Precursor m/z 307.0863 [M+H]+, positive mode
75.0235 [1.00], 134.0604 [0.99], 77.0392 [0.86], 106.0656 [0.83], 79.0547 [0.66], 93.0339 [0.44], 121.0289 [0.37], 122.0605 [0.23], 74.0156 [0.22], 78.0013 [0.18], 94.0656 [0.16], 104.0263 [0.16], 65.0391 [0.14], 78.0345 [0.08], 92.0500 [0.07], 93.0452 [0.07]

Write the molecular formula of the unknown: C13H14N4O3S
What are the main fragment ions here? 134.0604 C8H8NO+, 77.0392 C6H5+, 75.0235 C6H3+
Are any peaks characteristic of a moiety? 77.0392 = phenyl
2D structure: CNS(=O)(=O)c1ccc(C(=O)NCc2ncccn2)cc1
Which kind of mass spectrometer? Bruker timsTOF Pro 2
Which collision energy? 60 eV
CCS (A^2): 175.9
